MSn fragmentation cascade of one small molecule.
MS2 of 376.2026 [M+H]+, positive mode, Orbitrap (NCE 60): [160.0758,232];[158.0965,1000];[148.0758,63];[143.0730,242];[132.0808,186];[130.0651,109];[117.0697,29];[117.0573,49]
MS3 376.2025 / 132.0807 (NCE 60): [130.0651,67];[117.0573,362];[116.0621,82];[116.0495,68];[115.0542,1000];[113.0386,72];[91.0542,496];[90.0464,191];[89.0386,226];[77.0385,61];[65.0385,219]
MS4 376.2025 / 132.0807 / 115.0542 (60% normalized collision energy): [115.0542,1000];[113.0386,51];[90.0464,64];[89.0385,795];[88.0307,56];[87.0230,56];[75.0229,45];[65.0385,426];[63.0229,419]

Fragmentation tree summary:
C23H26N3O2+, minus C14H16N2O2 gives C9H10N+, minus H3N gives C9H7+
Question: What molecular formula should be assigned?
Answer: C23H25N3O2
Question: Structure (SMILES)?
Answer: COc1cccc2ccn(CCC(=O)NCCc3cn(C)c4ccccc34)c12
